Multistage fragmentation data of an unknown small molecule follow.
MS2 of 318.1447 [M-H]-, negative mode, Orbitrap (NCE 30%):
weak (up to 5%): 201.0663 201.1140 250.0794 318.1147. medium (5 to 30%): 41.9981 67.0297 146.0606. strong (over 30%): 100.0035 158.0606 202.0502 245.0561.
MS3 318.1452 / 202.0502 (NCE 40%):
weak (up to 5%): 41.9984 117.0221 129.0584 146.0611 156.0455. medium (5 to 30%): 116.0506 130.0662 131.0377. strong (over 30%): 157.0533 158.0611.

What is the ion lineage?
C16H20N3O4-, minus C5H12N2O gives C11H8NO3-
formula	C16H21N3O4
smiles	CC(C)N(C)C(=O)NC(Cc1c[nH]c2ccc(O)cc12)C(=O)O
